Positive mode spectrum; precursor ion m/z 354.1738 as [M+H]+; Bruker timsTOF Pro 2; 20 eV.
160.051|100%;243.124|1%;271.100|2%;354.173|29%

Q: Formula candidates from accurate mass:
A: C15H28FNO5S (-2.0 ppm), C19H20FN5O (+3.8 ppm), C13H25F2N5O2S (-9.0 ppm); 44 CHNOPSFCl formulas within 10 ppm
Q: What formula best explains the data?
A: C19H20FN5O
Q: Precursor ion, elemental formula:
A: C19H21FN5O+
Q: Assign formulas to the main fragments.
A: 160.051 C8H6N3O+
Q: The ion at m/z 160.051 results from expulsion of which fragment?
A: C11H15FN2
Q: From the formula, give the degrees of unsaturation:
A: 12
Q: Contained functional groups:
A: amide; aniline nitrogen; benzene ring; piperidine; pyrazole; pyrimidine; aryl fluoride
Q: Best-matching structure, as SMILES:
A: Cc1ccn2ncc(C(=O)N3CCC(Nc4ccccc4F)CC3)c2n1
Q: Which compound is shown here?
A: N-(2-fluorophenyl)-1-{5-methylpyrazolo[1,5-a]pyrimidine-3-carbonyl}piperidin-4-amine
